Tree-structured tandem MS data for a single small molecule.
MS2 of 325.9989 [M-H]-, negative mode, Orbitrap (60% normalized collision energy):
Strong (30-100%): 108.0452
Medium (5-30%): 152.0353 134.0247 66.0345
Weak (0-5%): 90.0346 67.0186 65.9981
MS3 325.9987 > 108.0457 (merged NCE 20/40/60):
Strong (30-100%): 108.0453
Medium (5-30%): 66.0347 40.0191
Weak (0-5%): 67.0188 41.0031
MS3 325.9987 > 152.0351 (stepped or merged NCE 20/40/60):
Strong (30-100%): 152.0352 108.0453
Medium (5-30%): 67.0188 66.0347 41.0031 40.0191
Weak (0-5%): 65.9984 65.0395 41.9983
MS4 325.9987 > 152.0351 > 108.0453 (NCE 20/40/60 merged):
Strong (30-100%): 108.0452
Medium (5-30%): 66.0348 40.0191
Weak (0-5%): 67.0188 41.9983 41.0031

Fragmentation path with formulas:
C14H10Cl2NO4- -(C8H4Cl2O3)-> C6H6NO-
C14H10Cl2NO4- -(C7H4Cl2O)-> C7H6NO3- -(CO2)-> C6H6NO-
FORMULA: C14H11Cl2NO4
SMILES: O=C(O)c1ccc(NCc2cc(Cl)cc(Cl)c2O)cc1O
